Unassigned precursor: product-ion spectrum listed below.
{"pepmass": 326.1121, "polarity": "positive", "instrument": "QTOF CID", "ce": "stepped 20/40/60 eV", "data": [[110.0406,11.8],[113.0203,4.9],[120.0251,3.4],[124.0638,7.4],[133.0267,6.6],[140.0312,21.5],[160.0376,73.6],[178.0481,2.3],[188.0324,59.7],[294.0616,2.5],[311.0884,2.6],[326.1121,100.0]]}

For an [M+H]+ ion, the uncharged species has mass 326.1121 - 1.0073 = 325.1048 Da.
Taking C15H14F3N3O2 from the 57 candidates at 10 ppm (+3.1 ppm error, RDBE 9).
Fragment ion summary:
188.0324 C8H5F3NO+, loss of C7H10N2O
160.0376 C7H5F3N+, loss of C8H10N2O2
Product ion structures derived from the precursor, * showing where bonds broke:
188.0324 *C(=O)c1ccc(C(F)(F)F)nc1C
160.0376 *c1ccc(C(F)(F)F)nc1C
Solution: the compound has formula C15H14F3N3O2 and SMILES COc1ncc(C)cc1NC(=O)c1ccc(C(F)(F)F)nc1C.
